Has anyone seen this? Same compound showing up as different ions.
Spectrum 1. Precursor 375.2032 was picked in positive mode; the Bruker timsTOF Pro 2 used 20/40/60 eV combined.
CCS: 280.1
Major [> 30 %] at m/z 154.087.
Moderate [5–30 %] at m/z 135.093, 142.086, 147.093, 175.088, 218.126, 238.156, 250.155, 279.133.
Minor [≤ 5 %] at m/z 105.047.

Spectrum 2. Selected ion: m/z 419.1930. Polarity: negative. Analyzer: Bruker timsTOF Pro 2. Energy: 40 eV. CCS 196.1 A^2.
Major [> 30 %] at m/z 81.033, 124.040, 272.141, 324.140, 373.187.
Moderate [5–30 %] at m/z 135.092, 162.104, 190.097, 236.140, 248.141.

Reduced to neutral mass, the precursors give 374.1959 from 375.2032 as [M+H]+, 374.1948 from 419.1930 as [M+HCOO]-.
Q: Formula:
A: C19H26N4O4
Q: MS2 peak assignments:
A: from the [M+H]+ precursor, 250.155 C13H20N3O2+; 154.087 C8H12NO2+; 147.093 C9H11N2+; 142.086 C7H12NO2+; 135.093 C8H11N2+
Q: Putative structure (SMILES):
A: C1C(=O)N(CCOC)C(c2cnn(C)c2C)C1CNC(=O)c1cocc1C
